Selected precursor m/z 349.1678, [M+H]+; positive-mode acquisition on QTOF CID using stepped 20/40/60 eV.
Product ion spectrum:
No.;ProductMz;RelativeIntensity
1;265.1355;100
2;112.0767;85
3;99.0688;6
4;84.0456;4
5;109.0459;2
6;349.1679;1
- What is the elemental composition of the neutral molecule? C17H21FN4O3
- Structure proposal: Cc1noc(C2C(C)OCCN2CC(=O)NCc2ccccc2F)n1
- So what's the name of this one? N-[(2-fluorophenyl)methyl]-2-[(2R,3S)-2-methyl-3-(3-methyl-1,2,4-oxadiazol-5-yl)morpholin-4-yl]acetamide
